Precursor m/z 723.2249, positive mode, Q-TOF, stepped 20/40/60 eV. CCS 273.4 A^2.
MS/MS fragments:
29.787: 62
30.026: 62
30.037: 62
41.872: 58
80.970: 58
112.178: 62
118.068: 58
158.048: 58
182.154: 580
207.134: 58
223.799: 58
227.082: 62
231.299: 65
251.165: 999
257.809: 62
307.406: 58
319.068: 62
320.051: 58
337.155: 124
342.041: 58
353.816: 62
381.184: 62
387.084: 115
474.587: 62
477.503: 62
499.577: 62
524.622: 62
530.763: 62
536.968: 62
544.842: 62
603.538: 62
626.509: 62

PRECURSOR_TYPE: [2M+H]+. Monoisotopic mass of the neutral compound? 361.1096. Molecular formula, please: C17H19N3O4S. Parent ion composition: C34H39N6O8S2+. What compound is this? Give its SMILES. O=C(O)c1cccc2c1N(S(=O)(=O)c1cnn(C3CCCC3)c1)CC2.
